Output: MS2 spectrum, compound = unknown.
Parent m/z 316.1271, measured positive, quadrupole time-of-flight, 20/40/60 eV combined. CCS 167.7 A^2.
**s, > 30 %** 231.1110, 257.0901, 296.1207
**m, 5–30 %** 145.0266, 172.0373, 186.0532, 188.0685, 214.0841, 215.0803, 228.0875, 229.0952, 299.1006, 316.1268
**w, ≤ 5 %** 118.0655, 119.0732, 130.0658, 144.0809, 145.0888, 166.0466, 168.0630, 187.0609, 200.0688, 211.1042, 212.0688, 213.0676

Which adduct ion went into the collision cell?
[M+H]+
Neutral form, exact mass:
315.1195
Looking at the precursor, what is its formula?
C14H17F3N3O2+
Write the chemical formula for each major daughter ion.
296.1207 C14H16F2N3O2+, 257.0901 C12H12F3N2O+, 231.1110 C11H14F3N2+
Which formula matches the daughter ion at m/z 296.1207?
C14H16F2N3O2+
Which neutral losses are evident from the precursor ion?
FH (hydrogen fluoride) to 296.1207
Neutral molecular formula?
C14H16F3N3O2
How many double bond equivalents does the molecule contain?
7
Key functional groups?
amide; aniline nitrogen; benzene ring; piperazine; trifluoromethyl
Best-matching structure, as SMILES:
NC(=O)CC(=O)N1CCN(c2ccc(C(F)(F)F)cc2)CC1
Assigned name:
3-oxo-3-{4-[4-(trifluoromethyl)phenyl]piperazin-1-yl}propanamide
